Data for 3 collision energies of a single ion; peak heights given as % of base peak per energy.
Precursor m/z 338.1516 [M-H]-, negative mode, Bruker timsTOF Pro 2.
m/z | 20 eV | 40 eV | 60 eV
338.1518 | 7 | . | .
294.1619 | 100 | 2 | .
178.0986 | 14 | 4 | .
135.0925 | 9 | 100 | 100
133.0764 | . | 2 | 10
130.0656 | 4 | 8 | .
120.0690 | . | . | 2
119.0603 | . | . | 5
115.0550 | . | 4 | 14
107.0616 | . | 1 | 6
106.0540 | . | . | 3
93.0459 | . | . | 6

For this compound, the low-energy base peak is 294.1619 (C18H20N3O-) and the high-energy base peak is 135.0925 (C8H11N2-).
Fragments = 294.1619 C18H20N3O-, 178.0986 C9H12N3O-, 135.0925 C8H11N2-, 133.0764 C8H9N2-, 115.0550 C9H7-
Formula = C19H21N3O3
Smiles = Cc1nc(C(C)C)ncc1C(=O)NC1CC(C(=O)O)c2ccccc21
